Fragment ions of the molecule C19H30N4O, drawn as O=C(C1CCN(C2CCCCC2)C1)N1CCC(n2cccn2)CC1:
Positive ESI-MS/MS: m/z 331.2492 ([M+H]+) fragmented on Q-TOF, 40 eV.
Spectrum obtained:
ion 70.0659: 10 [C4H8N+] / ion 82.0662: 3 [C5H8N+] / ion 83.0863: 4 [C6H11+] / ion 84.0816: 20 [C5H10N+] / ion 96.0816: 11 [C6H10N+] / ion 98.0607: 30 [C5H8NO+] / ion 110.0975: 2 [C7H12N+] / ion 121.0767: 7 [C7H9N2+] / ion 152.1175: 49 [C8H14N3+] / ion 164.1187: 24 [C9H14N3+] / ion 178.1234: 5 [C11H16NO+] / ion 180.1388: 100 [C11H18NO+] / ion 220.1449: 42 [C12H18N3O+] / ion 249.1717: 25 [C13H21N4O+] / ion 331.2501: 23 [C19H31N4O+]
